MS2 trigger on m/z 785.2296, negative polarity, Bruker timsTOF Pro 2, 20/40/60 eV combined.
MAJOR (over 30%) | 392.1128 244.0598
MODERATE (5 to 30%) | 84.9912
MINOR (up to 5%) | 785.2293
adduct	[2M-H]-
formula	C20H18F3NO4
precursor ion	C40H35F6N2O8-
fragments	84.9912 CF3O-
groups	carboxylic acid, amide, benzene ring, trifluoromethyl
smiles	O=C(O)C(CNC(=O)C1CC1c1ccccc1OC(F)(F)F)c1ccccc1
